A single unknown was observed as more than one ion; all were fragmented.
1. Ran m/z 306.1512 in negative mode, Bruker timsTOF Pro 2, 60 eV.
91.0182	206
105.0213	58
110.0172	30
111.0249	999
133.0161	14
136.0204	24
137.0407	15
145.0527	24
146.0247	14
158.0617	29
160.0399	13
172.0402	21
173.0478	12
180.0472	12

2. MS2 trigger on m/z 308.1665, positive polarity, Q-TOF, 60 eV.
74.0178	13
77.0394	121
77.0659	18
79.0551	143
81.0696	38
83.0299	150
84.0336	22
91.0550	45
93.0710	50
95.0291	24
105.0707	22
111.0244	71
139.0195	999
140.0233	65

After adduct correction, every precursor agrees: 307.1585 from 306.1512 as [M-H]-, 307.1592 from 308.1665 as [M+H]+.
Formula	C17H22FNO3
Fragments	from the [M-H]- precursor, 111.0249 C6H4FO-; 105.0213 C6H3NO-; 91.0182 C6H3O-
Smiles	O=C(NC1CCOC2(CCCCC2)C1)c1ccc(O)cc1F
